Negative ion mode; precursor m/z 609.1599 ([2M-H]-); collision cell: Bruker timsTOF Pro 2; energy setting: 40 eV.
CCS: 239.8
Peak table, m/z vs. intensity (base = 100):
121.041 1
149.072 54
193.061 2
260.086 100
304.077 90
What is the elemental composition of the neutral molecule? C14H15N3O3S
SMILES: CCN(CCc1nccs1)C(=O)c1ccc(C(=O)O)cn1
Name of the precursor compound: 6-{ethyl[2-(1,3-thiazol-2-yl)ethyl]carbamoyl}pyridine-3-carboxylic acid
